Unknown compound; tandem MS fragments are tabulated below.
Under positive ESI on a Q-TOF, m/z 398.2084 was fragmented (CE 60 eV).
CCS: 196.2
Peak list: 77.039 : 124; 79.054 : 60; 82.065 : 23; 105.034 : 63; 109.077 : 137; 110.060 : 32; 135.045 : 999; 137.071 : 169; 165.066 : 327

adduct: [M+H]+
formula: C22H27N3O4
name: 1-[(1,3-dioxaindan-5-yl)methyl]-1-cyclohexyl-3-(1,4-dimethyl-2-oxo-1,2-dihydropyridin-3-yl)urea
smiles: C1CCCC(N(Cc2ccc3c(c2)OCO3)C(=O)Nc2c(C)ccn(C)c2=O)C1
